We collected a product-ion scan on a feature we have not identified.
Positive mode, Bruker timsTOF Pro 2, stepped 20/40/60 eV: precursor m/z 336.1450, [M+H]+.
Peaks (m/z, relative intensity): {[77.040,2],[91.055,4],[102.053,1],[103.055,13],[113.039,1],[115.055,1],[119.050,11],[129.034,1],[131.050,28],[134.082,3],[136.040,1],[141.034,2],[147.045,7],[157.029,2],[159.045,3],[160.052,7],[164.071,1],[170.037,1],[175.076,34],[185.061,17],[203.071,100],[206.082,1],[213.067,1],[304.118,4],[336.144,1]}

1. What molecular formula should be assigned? C17H21NO6
2. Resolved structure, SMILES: COCCN(CC(=O)O)C(=O)C1CC1c1ccc2c(c1)OCCO2
3. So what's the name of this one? 2-{1-[2-(2,3-dihydro-1,4-benzodioxin-6-yl)cyclopropyl]-N-(2-methoxyethyl)formamido}acetic acid
